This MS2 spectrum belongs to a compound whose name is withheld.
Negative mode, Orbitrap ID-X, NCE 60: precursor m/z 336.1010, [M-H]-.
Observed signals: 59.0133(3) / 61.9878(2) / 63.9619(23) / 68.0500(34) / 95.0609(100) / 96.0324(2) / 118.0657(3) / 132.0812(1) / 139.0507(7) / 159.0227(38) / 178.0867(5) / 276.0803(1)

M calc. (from [M-H]-): 336.1010 + 1.0073 = 337.1083 Da
Taking C15H19N3O4S from the 34 candidates at 5 ppm (-4.0 ppm error, RDBE 8).
With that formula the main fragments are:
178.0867 C10H12NO2-, loss of C5H6N2O2S
159.0227 C5H7N2O2S-, loss of C10H11NO2
95.0609 C5H7N2-, loss of C10H11NO4S
63.9619 O2S-, loss of C15H18N3O2
Which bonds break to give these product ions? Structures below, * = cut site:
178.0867 *Nc1ccc(CCCC(=O)O)cc1
159.0227 *S(=O)(=O)c1c(C)cnn1C
95.0609 *c1c(C)cnn1C
Everything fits Cc1cnn(C)c1S(=O)(=O)Nc1ccc(CCCC(=O)O)cc1, a C15H19N3O4S molecule.
